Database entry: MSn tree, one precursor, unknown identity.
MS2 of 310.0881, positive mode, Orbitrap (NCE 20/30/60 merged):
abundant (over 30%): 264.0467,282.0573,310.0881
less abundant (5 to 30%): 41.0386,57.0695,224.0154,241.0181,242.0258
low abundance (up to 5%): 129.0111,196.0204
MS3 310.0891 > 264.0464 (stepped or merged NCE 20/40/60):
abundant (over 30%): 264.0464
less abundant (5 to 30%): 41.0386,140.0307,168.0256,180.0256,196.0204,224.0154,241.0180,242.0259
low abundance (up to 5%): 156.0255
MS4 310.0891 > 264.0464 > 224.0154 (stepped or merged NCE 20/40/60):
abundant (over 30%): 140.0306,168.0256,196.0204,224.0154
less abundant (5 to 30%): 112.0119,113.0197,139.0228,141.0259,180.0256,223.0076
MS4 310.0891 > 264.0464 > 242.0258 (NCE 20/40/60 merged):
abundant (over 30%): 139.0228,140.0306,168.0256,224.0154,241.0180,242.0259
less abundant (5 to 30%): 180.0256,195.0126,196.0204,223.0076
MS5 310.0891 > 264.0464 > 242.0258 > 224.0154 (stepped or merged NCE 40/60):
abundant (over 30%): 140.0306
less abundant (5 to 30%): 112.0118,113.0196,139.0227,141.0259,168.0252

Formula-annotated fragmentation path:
C15H14F2NO4+ -(C2H6O)-> C13H8F2NO3+ -(C3H4)-> C10H4F2NO3+
C15H14F2NO4+ -(C2H6O)-> C13H8F2NO3+ -(FH3)-> C13H5FNO3+ -(H2O)-> C13H3FNO2+
Adduct	[M+H]+
Formula	C15H13F2NO4
Class	Quinolines and derivatives / Quinolones and derivatives
Smiles	CCOC(=O)c1cn2c3c(c(F)c(F)cc3c1=O)OCC2C
